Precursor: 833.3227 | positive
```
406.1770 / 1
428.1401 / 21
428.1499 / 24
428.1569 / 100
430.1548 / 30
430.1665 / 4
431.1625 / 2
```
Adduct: [2M+Na]+
Neutral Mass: 405.1657
Formula: C19H27N5OS2
Instrument: Bruker timsTOF Pro 2
Collision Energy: 20 eV
Ccs: 284.1
